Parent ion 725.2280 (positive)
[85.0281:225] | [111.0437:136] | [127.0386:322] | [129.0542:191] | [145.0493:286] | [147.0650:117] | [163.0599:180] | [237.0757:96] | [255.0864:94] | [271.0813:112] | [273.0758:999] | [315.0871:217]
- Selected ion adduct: [M+H]+
- Mass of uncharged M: 724.2215
- Predicted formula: C33H40O18
- Note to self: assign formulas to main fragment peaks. 315.0871 C17H15O6+; 273.0758 C15H13O5+; 163.0599 C6H11O5+; 145.0493 C6H9O4+; 129.0542 C6H9O3+; 127.0386 C6H7O3+; 111.0437 C6H7O2+; 85.0281 C4H5O2+
- Compound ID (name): Melitidin
- In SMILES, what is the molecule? CC1OC(OC2C(Oc3cc(O)c4c(c3)OC(c3ccc(O)cc3)CC4=O)OC(COC(=O)CC(C)(O)CC(=O)O)C(O)C2O)C(O)C(O)C1O
- Which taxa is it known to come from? Citrus reticulata, Citrus deliciosa
- Instrument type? Orbitrap ID-X
- Collision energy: NCE 20%
